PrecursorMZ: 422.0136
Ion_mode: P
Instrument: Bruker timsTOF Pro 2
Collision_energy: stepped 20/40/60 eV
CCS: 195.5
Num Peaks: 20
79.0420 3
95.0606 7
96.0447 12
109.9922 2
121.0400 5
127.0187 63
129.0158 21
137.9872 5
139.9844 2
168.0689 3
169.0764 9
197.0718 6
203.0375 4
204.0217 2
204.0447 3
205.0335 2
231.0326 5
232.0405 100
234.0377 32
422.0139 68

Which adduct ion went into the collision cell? [M+H]+. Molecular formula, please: C18H13Cl2N3O3S. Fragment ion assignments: 231.0326 C12H8ClN2O+, 197.0718 C12H9N2O+, 169.0764 C11H9N2+, 121.0400 C6H5N2O+, 95.0606 C5H7N2+. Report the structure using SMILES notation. O=C(Nc1cccnc1)c1cc(S(=O)(=O)Nc2ccc(Cl)cc2)ccc1Cl.
